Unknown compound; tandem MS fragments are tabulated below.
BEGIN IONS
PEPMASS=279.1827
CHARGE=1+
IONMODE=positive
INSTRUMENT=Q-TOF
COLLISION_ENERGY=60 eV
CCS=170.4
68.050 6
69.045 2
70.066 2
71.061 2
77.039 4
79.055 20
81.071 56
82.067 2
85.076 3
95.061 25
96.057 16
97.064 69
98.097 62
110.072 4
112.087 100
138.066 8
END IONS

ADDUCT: [M+H-H2O]+
FRAGMENTS: 112.087 C5H10N3+; 98.097 C6H12N+; 97.064 C6H9O+; 95.061 C5H7N2+; 81.071 C6H9+
FORMULA: C14H24N4O3
SMILES: O=C(CN1CCCC(N2CCNC2=O)C1)N1CCOCC1
